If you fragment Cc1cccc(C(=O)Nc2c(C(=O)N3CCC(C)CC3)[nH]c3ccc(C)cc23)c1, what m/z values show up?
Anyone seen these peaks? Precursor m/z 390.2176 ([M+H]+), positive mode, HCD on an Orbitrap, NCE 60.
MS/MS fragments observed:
**high (>30%)** 119.049 [C8H7O+],199.050 [C11H7N2O2+],100.112 [C6H14N+]
**mid (5-30%)** 143.060 [C9H7N2+],291.113 [C18H15N2O2+],109.064 [C7H9O+],263.118 [C17H15N2O+],91.054 [C7H7+]
**low (<5%)** 55.054 [C4H7+]
